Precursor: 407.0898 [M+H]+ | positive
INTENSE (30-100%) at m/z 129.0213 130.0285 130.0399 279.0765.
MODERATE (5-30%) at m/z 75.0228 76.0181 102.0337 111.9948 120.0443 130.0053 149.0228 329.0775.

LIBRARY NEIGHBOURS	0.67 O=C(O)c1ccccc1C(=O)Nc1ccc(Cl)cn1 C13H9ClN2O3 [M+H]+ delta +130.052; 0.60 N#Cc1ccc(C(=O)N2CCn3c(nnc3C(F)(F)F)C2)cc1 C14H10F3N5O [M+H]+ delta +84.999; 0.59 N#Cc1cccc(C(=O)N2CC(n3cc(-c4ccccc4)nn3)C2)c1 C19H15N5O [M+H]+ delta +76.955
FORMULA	C21H15ClN4O3
RDBE	16
GROUPS	amide; methoxy; nitrile; benzene ring; pyridine; aryl chloride
SMILES	COc1ccc(NC(=O)c2ccc(C#N)cc2)c(C(=O)Nc2ccc(Cl)cn2)c1
INSTRUMENT	Orbitrap ID-X, MSn scans merged into one pseudo-MS2
COLLISION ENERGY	stepped or merged NCE 15/20/40/60
